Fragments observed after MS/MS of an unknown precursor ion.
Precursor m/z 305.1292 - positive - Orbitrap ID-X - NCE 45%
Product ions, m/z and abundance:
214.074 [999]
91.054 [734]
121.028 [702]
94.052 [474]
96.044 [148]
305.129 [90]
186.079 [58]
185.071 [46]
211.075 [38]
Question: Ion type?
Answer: [M+H]+
Question: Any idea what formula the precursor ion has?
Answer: C19H17N2O2+
Question: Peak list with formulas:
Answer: 214.074 C12H10N2O2+, 121.028 C7H5O2+, 91.054 C7H7+
Question: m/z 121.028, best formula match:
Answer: C7H5O2+
Question: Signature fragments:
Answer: 91.054 = benzyl/tropylium
Question: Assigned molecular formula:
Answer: C19H16N2O2
Question: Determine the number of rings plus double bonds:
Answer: 13
Question: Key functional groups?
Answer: amide, benzene ring, pyridine
Question: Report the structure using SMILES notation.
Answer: O=C(Nc1cccnc1)c1ccc(OCc2ccccc2)cc1
